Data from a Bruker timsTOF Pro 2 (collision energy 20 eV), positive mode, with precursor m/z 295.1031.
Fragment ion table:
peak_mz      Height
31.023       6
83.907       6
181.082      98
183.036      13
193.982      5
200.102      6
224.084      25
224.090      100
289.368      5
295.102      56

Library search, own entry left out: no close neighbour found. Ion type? [M+Na]+. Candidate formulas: C13H15F3N2O (+0.9 ppm), C10H16F4N2O2 (-3.3 ppm), C9H22FN2O2PS (+5.6 ppm), C13H18F2N2S (-7.3 ppm), C8H18F2N4O2S (+7.4 ppm); 25 CHNOPSFCl formulas within 10 ppm. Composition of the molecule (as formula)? C13H15F3N2O. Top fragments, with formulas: 224.090 C12H12F2NO+. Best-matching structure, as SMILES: CC1CCNCC1NC(=O)c1c(F)cc(F)cc1F. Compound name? 2,4,6-trifluoro-N-(4-methylpiperidin-3-yl)benzamide.
